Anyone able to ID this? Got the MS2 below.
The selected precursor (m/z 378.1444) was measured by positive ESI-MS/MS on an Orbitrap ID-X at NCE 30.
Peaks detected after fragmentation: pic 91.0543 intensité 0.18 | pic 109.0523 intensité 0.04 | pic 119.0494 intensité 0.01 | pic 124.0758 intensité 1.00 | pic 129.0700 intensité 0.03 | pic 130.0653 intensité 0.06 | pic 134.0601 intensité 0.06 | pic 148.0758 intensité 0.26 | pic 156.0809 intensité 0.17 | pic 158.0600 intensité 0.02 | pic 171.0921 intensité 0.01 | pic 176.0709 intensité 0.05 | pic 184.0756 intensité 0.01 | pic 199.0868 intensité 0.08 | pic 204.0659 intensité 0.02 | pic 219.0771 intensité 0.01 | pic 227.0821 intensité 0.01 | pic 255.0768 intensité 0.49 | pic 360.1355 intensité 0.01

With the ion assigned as [M+H]+, the free molecule has mass 378.1444 - 1.0073 = 377.1371.
Formula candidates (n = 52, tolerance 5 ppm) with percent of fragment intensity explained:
C11H17F2N9O4 -0.1 ppm, 100%
C16H20ClN7O2 +1.1 ppm, 100%
C21H19N3O4 -1.1 ppm, 100%
Candidate C21H19N3O4 preferred (-1.1 ppm, RDBE 14); candidates such as C11H17F2N9O4 achieve the same coverage only with more heteroatom kinds.
So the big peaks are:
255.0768 C14H11N2O3+, loss of C7H9NO
199.0868 C12H11N2O+, loss of C9H9NO3
176.0709 C10H10NO2+, loss of C11H10N2O2
148.0758 C9H10NO+, loss of C12H10N2O3
134.0601 C8H8NO+, loss of C13H12N2O3
130.0653 C9H8N+, loss of C12H12N2O4
124.0758 C7H10NO+, loss of C14H10N2O3
109.0523 C6H7NO+, loss of C15H13N2O3
91.0543 C7H7+, loss of C14H13N3O4; benzyl/tropylium
Classification: Organic acids and derivatives > Carboxylic acids and derivatives > Amino acids, peptides, and analogues
Record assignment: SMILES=CN1C(=O)C(NC(=O)c2cc(Cc3ccccc3)on2)COc2ccccc21; formula=C21H19N3O4
